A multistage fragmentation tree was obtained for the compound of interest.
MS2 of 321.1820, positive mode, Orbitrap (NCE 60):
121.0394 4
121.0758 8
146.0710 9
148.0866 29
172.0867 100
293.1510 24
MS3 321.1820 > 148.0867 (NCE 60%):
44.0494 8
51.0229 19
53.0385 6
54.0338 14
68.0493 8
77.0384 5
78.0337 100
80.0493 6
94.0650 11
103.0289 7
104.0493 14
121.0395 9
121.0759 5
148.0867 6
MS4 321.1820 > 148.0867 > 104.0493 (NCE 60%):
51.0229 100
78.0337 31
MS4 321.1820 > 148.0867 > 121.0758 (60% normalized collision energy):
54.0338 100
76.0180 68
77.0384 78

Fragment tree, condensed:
C18H21N6+ -(C10H11N3)-> C8H10N3+ -(CH4N2)-> C7H6N+
C18H21N6+ -(C10H11N3)-> C8H10N3+ -(CHN)-> C7H9N2+
Adduct	[M+H]+
Formula	C18H20N6
Smiles	N#Cc1cccc(N2CCN(c3cc(C4CCC4)ncn3)CC2)n1
